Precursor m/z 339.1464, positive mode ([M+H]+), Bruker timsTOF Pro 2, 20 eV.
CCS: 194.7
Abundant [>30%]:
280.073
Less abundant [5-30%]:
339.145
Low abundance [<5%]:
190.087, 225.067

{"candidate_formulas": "C11H24ClN6O2P (+1.3 ppm), C18H18N4O3 (+3.6 ppm), C16H20F2N4S (+4.3 ppm), C13H16F2N8O (-7.1 ppm); 51 CHNOPSFCl formulas within 10 ppm", "formula": "C18H18N4O3", "fragments": "280.073 C15H10N3O3+, 190.087 C11H12NO2+", "smiles": "CCCNC(=O)c1cccc(C(=O)Nc2cnc3onc(C)c3c2)c1"}
